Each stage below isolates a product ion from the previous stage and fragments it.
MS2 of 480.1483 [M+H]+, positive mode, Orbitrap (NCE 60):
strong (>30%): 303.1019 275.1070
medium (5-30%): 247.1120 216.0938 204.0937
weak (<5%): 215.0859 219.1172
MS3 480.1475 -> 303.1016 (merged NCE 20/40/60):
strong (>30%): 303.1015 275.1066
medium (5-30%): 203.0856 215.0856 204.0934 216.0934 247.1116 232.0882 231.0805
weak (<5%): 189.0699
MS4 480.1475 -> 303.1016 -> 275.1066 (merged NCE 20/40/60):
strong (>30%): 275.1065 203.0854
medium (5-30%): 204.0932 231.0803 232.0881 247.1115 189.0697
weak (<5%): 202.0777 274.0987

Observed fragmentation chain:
C26H26NO6S+ -(C6H11NO3S)-> C20H15O3+ -(CO)-> C19H15O2+
{"formula": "C26H25NO6S", "name": "EiM07-29218", "smiles": "CSCCC(NC(=O)Cc1c(C)c2cc3c(-c4ccc(C)cc4)coc3cc2oc1=O)C(=O)O"}
